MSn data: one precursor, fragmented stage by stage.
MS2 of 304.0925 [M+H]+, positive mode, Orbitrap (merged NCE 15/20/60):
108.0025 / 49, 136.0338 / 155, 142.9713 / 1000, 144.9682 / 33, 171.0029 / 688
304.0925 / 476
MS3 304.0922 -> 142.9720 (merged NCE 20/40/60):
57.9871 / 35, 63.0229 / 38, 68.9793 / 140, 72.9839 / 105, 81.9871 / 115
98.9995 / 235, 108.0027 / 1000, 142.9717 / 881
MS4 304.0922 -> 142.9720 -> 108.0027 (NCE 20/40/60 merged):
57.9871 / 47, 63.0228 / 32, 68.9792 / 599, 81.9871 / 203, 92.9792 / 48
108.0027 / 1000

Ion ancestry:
C17H19ClNS+ -(C11H15N)-> C6H4ClS+ -(Cl)-> C6H4S+
{"formula": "C17H18ClNS", "smiles": "Clc1ccc(SCCN2CCc3ccccc3C2)cc1", "name": "4-chlorophenyl 2-(3,4-dihydro-2(1H)-isoquinolinyl)ethyl sulfide"}
